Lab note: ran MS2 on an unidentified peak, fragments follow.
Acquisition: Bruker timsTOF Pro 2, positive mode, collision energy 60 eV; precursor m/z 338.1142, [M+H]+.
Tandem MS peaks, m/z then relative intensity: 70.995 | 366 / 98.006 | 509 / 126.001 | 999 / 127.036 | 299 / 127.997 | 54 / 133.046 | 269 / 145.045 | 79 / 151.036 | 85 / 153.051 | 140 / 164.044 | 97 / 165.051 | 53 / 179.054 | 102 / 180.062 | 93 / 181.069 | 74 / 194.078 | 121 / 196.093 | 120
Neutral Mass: 337.1060
Formula: C16H17F2N3OS
Rdbe: 9
Groups: amide; tertiary amine; benzene ring; pyrrolidine; thiazole; aryl fluoride
Smiles: Cc1ncsc1C(=O)NC1CCN(C)C1c1ccc(F)c(F)c1
